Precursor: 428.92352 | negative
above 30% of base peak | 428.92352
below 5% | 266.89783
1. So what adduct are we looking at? [M-H]-
2. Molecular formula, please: C14H11IN2O2S2
3. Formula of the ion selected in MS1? C14H10IN2O2S2-
4. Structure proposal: Cc1cccc2sc(NS(=O)(=O)c3ccc(I)cc3)nc12
5. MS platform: Orbitrap ID-X
6. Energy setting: NCE 20
